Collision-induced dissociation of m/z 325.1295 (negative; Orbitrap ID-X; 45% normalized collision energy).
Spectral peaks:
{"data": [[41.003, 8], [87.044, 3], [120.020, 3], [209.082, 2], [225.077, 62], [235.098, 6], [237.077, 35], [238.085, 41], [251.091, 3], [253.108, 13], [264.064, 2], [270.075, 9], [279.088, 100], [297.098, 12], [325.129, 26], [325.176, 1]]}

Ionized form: [M-H]-. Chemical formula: C17H18N4O3. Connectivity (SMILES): CCOC(=O)CCc1c(C)nc2nc(-c3ccccc3)[nH]n2c1=O. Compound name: ethyl 3-(5-methyl-7-oxo-2-phenyl-4,7-dihydro[1,2,4]triazolo[1,5-a]pyrimidin-6-yl)propanoate.
